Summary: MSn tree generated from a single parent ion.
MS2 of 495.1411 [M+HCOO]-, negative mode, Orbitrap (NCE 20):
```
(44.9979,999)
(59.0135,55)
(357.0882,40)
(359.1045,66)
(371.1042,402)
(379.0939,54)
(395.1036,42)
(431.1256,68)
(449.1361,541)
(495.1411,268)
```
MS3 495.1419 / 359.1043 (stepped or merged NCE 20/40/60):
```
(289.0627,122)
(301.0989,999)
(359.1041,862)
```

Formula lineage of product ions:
C24H28ClO9-, minus C4H8O5 gives C20H20ClO4-
1. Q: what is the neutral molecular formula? C23H27ClO7
2. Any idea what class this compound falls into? Organic oxygen compounds > Organooxygen compounds > Carbohydrates and carbohydrate conjugates
3. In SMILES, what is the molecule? OCC1OC(c2ccc(Cl)c(Cc3ccc(OC4CCOC4)cc3)c2)C(O)C(O)C1O
4. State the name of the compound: Empagliflozin
